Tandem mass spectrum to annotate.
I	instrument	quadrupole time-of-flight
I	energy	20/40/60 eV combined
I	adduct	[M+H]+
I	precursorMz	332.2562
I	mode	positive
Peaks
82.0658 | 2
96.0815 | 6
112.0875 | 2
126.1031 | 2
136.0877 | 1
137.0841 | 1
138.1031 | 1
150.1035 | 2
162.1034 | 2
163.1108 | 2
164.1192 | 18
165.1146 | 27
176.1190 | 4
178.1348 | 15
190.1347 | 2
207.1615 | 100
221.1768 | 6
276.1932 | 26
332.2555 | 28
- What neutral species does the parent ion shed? C4H8 (butene) to 276.1932
- Anyone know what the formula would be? C17H29N7
- Structure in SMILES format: CC(C)c1nc(C2CCCCN2Cc2ncnn2C(C)(C)C)n[nH]1
